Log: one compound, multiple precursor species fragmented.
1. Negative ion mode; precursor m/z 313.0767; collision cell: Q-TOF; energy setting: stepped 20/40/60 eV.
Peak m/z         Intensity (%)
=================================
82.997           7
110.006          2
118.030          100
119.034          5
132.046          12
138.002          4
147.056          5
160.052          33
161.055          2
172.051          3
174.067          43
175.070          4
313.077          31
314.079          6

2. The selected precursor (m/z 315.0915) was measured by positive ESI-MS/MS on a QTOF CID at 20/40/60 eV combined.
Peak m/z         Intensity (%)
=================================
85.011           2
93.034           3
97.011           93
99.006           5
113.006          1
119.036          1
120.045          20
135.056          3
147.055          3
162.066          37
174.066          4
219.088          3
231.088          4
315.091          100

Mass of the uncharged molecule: 314.0840 from 313.0767 as [M-H]-; 314.0842 from 315.0915 as [M+H]+.
Question: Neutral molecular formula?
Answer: C15H14N4O2S
Question: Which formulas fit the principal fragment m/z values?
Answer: from the [M-H]- precursor, 174.067 C9H8N3O-, 160.052 C8H6N3O-, 132.046 C8H6NO-, 118.030 C7H4NO-, 82.997 C4H3S-
Question: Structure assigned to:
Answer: N-[(thiophen-2-yl)methyl]-2-[3-(4H-1,2,4-triazol-3-yl)phenoxy]acetamide
Question: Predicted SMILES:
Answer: O=C(COc1cccc(-c2nnc[nH]2)c1)NCc1cccs1
